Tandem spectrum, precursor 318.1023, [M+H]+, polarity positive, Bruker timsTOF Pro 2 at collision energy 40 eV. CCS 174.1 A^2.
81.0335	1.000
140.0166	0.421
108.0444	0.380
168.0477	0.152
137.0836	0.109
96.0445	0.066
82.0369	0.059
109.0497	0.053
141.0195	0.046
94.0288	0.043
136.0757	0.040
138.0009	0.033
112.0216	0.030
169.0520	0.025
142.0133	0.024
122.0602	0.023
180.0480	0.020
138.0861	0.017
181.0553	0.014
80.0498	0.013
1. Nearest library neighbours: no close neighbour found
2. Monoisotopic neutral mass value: 317.0946
3. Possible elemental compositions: C14H15N5O2S (+1.2 ppm), C21H16ClN (-6.6 ppm), C8H20ClN5O4S (+8.1 ppm), C7H15F3N7O2P (-8.4 ppm), C11H19N5O2S2 (-9.4 ppm); 54 CHNOPSFCl formulas within 10 ppm
4. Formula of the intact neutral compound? C14H15N5O2S
5. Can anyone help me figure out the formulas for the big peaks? 140.0166 C6H6NOS+; 108.0444 C6H6NO+; 81.0335 C5H5O+
6. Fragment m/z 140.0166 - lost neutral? C8H10N4O
7. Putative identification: 5-ethoxy-2-[({1-[(furan-2-yl)methyl]-1H-1,2,3,4-tetrazol-5-yl}sulfanyl)methyl]pyridine
8. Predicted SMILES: CCOc1ccc(CSc2nnnn2Cc2ccco2)nc1
